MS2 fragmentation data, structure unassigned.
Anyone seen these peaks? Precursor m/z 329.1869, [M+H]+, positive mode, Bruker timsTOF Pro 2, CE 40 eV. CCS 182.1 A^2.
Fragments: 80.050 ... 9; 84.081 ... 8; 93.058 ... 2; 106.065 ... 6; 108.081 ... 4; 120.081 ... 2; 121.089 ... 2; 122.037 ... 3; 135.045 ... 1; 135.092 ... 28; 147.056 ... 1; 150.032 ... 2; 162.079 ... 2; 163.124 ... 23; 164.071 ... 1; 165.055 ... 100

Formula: C19H24N2O3
Identify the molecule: N-ethyl-2,4-dimethoxy-N-[1-(pyridin-4-yl)propyl]benzamide
Enter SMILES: CCC(c1ccncc1)N(CC)C(=O)c1ccc(OC)cc1OC
